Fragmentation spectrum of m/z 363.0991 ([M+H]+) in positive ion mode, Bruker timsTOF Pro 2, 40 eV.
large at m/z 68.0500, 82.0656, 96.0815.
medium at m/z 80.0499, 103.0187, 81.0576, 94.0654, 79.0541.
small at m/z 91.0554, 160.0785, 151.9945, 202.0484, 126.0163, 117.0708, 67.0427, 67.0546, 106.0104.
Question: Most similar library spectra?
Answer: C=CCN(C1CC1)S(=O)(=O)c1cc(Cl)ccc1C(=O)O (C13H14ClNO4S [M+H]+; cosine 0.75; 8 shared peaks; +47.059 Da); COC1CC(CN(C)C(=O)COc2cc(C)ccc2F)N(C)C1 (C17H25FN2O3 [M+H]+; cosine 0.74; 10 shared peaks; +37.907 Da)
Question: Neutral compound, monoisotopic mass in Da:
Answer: 362.0912
Question: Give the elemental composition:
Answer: C15H17F3N2O3S
Question: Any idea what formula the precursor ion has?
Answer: C15H18F3N2O3S+
Question: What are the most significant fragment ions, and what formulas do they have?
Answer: 96.0815 C6H10N+; 82.0656 C5H8N+; 81.0576 C5H7N+; 80.0499 C5H6N+; 68.0500 C4H6N+
Question: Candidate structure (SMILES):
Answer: C=CCN(C1CC1)S(=O)(=O)c1ccc(C(=O)NCC(F)(F)F)cc1
